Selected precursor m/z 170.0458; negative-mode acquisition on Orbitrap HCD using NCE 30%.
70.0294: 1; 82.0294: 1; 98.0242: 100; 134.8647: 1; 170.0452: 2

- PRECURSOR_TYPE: [M-H]-
- Mass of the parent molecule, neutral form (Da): 171.0532
- Which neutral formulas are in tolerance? C7H9NO4 (-0.5 ppm), C5H11F2NOS (+0.8 ppm)
- What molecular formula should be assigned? C7H9NO4
- Assigned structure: CC(C(=O)O)N1C(=O)CCC1=O
